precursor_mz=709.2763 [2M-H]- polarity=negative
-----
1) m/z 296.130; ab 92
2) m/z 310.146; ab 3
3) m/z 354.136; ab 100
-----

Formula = C20H21NO5
Precursor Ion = C40H41N2O10-
Rdbe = 11
Smiles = c1cc2c(cc1CC(=O)N(C)c1ccc(OCC(=O)O)cc1)CCCO2
Name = 2-{4-[2-(3,4-dihydro-2H-1-benzopyran-6-yl)-N-methylacetamido]phenoxy}acetic acid
Instrument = Bruker timsTOF Pro 2
Collision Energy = 20/40/60 eV combined
Ccs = 254.4
